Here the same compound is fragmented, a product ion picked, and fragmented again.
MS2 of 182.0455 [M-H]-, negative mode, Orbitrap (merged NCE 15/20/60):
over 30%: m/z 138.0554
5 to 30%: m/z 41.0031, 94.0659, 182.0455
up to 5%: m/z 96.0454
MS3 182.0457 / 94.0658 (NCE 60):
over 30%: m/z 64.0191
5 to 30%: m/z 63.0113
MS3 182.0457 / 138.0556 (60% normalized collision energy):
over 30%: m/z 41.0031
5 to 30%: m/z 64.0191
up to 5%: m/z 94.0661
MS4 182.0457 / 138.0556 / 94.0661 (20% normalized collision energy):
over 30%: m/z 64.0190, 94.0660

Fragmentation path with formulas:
C8H8NO4-, minus C2O4 gives C6H8N-
C8H8NO4-, minus CO2 gives C7H8NO2-, minus CO2 gives C6H8N-
FORMULA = C8H9NO4
SMILES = Cc1cc(O)cc(=O)n1CC(=O)O
